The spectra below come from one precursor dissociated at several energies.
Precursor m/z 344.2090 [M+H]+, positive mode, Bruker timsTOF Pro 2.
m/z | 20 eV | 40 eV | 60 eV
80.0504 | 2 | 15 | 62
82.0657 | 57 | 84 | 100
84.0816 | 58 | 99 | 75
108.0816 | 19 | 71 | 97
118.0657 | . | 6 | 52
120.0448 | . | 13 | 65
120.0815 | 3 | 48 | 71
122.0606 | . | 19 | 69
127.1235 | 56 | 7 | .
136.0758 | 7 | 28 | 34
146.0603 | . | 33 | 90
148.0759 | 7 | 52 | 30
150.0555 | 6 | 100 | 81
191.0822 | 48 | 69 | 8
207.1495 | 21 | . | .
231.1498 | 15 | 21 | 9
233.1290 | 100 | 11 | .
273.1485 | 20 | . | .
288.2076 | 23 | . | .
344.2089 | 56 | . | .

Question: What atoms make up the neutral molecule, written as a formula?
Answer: C18H25N5O2
Question: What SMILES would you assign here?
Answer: CCCOc1ccccc1NC(=O)c1nnn(C2CCNCC2)c1C
Question: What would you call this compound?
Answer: 5-methyl-1-(piperidin-4-yl)-N-(2-propoxyphenyl)-1H-1,2,3-triazole-4-carboxamide
